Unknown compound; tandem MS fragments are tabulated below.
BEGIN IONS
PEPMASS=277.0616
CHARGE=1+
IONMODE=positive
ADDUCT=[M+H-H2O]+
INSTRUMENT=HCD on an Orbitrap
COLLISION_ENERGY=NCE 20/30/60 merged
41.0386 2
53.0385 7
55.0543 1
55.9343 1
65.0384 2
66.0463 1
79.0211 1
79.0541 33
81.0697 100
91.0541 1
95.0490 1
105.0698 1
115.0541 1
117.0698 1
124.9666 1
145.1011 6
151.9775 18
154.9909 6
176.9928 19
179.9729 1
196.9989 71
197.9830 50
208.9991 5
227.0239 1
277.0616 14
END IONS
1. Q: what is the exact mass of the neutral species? 294.0650
2. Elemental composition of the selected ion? C11H12F3N2OS+
3. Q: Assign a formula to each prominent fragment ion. 196.9989 C5H4F3N2OS+; 176.9928 C5H3F2N2OS+; 151.9775 C4HF3NS+; 81.0697 C6H9+; 79.0541 C6H7+
4. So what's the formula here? C11H13F3N2O2S
5. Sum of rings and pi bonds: 5
6. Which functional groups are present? amide; alcohol; thiazole; trifluoromethyl
7. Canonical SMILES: O=C(NCC1(O)CCCC1)c1ncsc1C(F)(F)F
